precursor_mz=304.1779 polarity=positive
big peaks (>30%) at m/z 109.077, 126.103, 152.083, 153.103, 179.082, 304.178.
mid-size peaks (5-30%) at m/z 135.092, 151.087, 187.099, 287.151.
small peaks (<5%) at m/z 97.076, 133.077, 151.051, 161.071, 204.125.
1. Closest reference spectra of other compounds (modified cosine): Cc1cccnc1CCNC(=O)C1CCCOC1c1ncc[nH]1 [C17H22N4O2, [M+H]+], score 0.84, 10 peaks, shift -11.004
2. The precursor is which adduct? [M+H]+
3. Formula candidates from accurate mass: C15H21N5O2 (+3.6 ppm), C15H29NOS2 (+5.2 ppm), C12H25ClF3N3 (+5.7 ppm), C10H22ClN9 (+6.4 ppm), C12H25N5O2S (-7.5 ppm); 16 CHNOPSFCl formulas within 10 ppm
4. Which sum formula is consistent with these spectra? C15H21N5O2
5. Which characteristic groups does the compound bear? amide; pyrazole
6. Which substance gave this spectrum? (2R,3R)-N-[(1,3-dimethyl-1H-pyrazol-5-yl)methyl]-2-(1H-pyrazol-5-yl)oxane-3-carboxamide
7. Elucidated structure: N(Cc1cc(C)nn1C)C(=O)C1CCCOC1c1ccn[nH]1
8. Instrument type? Bruker timsTOF Pro 2
9. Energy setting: 20 eV
10. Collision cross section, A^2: 164.1
